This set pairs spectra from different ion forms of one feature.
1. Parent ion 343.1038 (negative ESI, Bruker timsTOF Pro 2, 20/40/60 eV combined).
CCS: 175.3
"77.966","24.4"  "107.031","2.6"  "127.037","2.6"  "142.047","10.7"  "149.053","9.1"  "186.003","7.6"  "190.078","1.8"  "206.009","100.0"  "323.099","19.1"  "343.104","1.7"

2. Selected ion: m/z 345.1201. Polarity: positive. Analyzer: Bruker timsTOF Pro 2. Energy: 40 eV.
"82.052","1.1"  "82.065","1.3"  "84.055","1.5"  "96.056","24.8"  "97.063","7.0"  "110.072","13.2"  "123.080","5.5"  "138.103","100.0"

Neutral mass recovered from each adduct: 344.1111 from 343.1038 as [M-H]-, 344.1128 from 345.1201 as [M+H]+.
1. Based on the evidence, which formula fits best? C14H18F2N4O2S
2. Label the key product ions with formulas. from the [M-H]- precursor, 323.099 C14H16FN4O2S-, 206.009 C7H6F2NO2S-, 186.003 C7H5FNO2S-, 77.966 NO2S-
3. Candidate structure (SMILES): Cc1nnc(C(NS(=O)(=O)c2cc(F)c(C)cc2F)C(C)C)[nH]1
